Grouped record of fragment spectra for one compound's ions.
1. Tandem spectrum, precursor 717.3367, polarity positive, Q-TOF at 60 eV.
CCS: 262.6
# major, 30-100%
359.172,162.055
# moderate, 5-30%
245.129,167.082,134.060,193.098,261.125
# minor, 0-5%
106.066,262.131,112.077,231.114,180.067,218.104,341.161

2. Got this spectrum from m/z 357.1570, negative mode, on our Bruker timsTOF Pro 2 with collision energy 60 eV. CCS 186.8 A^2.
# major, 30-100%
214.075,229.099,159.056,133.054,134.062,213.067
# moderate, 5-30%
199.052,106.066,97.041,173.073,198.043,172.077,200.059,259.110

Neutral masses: 358.1647 from 717.3367 as [2M+H]+, 358.1643 from 357.1570 as [M-H]-.
Elemental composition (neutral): C18H22N4O4. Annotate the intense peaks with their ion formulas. from the [2M+H]+ precursor, 359.172 C18H23N4O4+, 245.129 C14H17N2O2+, 167.082 C8H11N2O2+, 162.055 C9H8NO2+, 134.060 C8H8NO+. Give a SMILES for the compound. CN(C(=O)c1cc(C2CC2)[nH]c(=O)c1)C1COCC1Oc1cnn(C)c1.
